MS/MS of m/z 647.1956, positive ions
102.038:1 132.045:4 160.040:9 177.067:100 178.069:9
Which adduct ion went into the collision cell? [2M+H]+. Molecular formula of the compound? C14H17N3O4S. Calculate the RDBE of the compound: 8. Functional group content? carboxylic acid, amide, urea, thioether, benzene ring. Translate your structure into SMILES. NC(=O)NCc1ccc(C(=O)NC2(C(=O)O)CCSC2)cc1. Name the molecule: 3-{4-[(carbamoylamino)methyl]benzamido}thiolane-3-carboxylic acid. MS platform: Bruker timsTOF Pro 2. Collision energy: 60 eV. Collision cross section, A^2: 245.3.
